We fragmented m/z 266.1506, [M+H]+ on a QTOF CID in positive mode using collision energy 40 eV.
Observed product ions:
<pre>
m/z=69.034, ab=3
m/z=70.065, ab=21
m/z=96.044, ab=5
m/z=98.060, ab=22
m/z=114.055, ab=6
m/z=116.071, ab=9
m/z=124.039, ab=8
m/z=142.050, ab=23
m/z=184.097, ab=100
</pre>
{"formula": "C13H19N3O3", "groups": "carboxylic acid, amide, pyrrolidine, imidazole", "smiles": "N1(C(=O)CCCn2ccnc2C)CCC(C(=O)O)C1", "name": "1-[4-(2-methyl-1H-imidazol-1-yl)butanoyl]pyrrolidine-3-carboxylic acid"}
